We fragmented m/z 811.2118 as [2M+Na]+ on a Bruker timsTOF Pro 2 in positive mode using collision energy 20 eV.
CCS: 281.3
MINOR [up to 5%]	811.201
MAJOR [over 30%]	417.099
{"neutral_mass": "394.1100", "formula": "C20H18N4O3S"}
